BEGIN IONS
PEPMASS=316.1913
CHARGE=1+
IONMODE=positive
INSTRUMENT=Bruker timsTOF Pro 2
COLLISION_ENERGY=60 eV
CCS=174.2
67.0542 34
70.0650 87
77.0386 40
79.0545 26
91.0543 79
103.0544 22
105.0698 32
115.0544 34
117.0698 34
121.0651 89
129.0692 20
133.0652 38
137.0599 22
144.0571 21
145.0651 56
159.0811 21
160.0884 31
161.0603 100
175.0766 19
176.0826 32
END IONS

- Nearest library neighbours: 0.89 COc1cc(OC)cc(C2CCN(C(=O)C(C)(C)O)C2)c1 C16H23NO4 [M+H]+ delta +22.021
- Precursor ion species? [M+H]+
- Neutral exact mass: 315.1834
- Which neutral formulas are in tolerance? C14H28F3NOS (-1.1 ppm), C19H25NO3 (+1.8 ppm), C9H23F2N7O3 (+3.1 ppm), C9H26FN7O2S (-4.0 ppm), C14H23F2N5O (-9.7 ppm); 18 CHNOPSFCl formulas within 10 ppm
- Best-fit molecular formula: C19H25NO3
- Top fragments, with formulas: 161.0603 C10H9O2+, 145.0651 C10H9O+, 121.0651 C8H9O+, 91.0543 C7H7+, 70.0650 C4H8N+
- Detected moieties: amide; methoxy; benzene ring; pyrrolidine
- Structure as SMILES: COc1ccc(OC)c(C2CCCN2C(=O)CC2C=CCC2)c1
